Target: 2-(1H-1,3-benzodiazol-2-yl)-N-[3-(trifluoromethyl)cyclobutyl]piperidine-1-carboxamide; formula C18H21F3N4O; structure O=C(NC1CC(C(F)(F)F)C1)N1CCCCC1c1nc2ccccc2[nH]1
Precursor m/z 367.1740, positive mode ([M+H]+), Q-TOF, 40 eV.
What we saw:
w (≤ 5 %): [185.1073 202.1338]
m (5–30 %): [228.1135]
s (> 30 %): [84.0812 119.0607]
Ion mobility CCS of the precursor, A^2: 190.6
